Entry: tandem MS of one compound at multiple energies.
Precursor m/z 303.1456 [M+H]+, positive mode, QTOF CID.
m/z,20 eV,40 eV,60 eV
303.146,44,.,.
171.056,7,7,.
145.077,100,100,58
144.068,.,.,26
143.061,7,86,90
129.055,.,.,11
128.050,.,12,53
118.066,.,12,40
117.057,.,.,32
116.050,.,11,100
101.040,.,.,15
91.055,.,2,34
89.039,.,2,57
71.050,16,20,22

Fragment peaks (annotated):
143.061 C9H7N2+; 128.050 C9H6N+; 118.066 C8H8N+; 116.050 C8H6N+; 71.050 C4H7O+
Which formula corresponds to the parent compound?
C15H18N4O3
Can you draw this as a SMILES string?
O=C(CC1CCCO1)Nc1ccc(-n2cc(CO)nn2)cc1
